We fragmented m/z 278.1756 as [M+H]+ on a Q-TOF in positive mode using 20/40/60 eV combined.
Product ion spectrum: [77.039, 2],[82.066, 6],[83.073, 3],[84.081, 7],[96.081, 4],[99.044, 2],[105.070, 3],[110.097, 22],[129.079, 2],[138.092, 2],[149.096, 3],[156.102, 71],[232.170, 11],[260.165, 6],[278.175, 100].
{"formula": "C16H23NO3", "name": "1-[2-(2,5-dimethylphenoxy)ethyl]piperidine-3-carboxylic acid", "smiles": "N1(CCOc2cc(C)ccc2C)CCCC(C(=O)O)C1"}
